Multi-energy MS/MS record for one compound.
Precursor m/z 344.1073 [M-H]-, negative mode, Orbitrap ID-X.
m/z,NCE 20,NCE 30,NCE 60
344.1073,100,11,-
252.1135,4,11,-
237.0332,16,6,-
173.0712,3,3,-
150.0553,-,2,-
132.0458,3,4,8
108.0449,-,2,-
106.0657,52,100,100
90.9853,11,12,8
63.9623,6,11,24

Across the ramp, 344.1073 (C17H18N3O3S-) is the base peak at the low end and 106.0657 (C7H8N-) at the high end.
1. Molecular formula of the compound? C17H19N3O3S
2. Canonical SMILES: Cc1ccc(CC(=O)Nc2cccc(N3CCCS3(=O)=O)c2)cn1
